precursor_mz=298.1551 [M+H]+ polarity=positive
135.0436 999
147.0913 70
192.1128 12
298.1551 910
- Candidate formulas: C17H19N3O2 (+0.3 ppm), C9H21ClFN7O (-0.6 ppm), C14H23ClF3N (+2.4 ppm); 11 CHNOPSFCl formulas within 5 ppm
- Deduce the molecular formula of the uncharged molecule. C17H19N3O2
- Can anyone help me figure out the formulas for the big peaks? 147.0913 C9H11N2+; 135.0436 C8H7O2+
- SMILES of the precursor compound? COc1ccccc1C(=O)NC1CCN(c2ccccn2)C1
- MS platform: Orbitrap ID-X
- Collision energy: NCE 20%
